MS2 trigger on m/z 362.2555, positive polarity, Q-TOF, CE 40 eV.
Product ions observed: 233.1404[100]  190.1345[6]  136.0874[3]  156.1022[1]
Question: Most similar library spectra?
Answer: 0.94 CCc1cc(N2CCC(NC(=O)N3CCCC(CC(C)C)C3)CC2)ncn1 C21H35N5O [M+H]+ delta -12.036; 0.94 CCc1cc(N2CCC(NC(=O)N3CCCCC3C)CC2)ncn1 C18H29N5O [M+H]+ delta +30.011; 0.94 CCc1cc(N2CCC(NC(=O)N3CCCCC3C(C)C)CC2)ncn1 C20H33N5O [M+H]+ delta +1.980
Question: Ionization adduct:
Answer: [M+H]+
Question: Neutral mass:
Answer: 361.2478
Question: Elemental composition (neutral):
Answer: C19H31N5O2
Question: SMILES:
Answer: COCC1CCN(C(=O)NC2CCN(c3cc(C)nc(C)n3)CC2)CC1
Question: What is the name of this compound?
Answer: N-[1-(2,6-dimethylpyrimidin-4-yl)piperidin-4-yl]-4-(methoxymethyl)piperidine-1-carboxamide
